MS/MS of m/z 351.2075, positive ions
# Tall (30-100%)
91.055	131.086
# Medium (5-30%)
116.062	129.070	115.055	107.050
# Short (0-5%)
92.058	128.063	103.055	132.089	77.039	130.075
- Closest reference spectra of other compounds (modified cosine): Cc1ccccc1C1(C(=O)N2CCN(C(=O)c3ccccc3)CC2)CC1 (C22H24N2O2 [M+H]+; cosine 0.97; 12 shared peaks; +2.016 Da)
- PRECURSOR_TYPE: [M+H]+
- Possible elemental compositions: C22H26N2O2 (+2.3 ppm), C12H27FN8OS (-3.0 ppm), C17H24F2N6 (-8.1 ppm); 33 CHNOPSFCl formulas within 10 ppm
- What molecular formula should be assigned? C22H26N2O2
- Label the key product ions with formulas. 131.086 C10H11+, 129.070 C10H9+, 128.063 C10H8+, 116.062 C9H8+, 115.055 C9H7+, 107.050 C7H7O+, 103.055 C8H7+, 91.055 C7H7+
- Functional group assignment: amide, phenol, tertiary amine, benzene ring, piperazine
- Structure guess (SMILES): C1CC1(C(=O)N1CCN(Cc2cccc(O)c2)CC1)c1ccccc1C
- Which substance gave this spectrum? 3-({4-[1-(2-methylphenyl)cyclopropanecarbonyl]piperazin-1-yl}methyl)phenol
- MS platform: Bruker timsTOF Pro 2
- CE: 60 eV
- CCS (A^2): 188.2
